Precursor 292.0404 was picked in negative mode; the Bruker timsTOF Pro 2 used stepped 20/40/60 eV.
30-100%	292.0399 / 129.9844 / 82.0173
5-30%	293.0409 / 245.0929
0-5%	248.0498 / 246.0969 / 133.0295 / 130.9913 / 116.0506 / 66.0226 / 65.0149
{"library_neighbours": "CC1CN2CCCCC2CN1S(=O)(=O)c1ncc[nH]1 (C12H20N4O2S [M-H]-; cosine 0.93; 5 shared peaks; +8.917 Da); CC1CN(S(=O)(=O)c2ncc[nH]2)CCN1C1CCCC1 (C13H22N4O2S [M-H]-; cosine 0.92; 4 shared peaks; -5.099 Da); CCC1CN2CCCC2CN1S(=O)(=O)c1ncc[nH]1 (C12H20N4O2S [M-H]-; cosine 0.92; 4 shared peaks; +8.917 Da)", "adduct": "[M-H]-", "formula": "C12H11N3O4S", "fragments": "129.9844 C3H2N2O2S-, 66.0226 C3H2N2-", "rdbe": "9", "smiles": "S(=O)(=O)(c1cnc[nH]1)N1CCc2cc(C(=O)O)ccc21"}
